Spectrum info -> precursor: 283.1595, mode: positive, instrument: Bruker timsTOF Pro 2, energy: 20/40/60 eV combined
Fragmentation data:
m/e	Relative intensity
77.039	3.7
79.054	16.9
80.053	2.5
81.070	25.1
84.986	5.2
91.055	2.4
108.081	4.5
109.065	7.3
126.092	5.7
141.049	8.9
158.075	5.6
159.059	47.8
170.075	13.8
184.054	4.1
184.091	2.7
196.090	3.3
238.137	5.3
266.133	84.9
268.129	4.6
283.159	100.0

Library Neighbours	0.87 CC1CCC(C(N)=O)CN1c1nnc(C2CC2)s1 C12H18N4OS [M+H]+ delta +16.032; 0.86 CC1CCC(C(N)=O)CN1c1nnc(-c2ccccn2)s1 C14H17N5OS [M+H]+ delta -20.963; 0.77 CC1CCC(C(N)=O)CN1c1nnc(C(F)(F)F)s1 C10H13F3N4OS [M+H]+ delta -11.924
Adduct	[M+H]+
Formula	C13H22N4OS
Groups	amide, piperidine
Smiles	CC1CCC(C(N)=O)CN1c1nnc(C(C)(C)C)s1
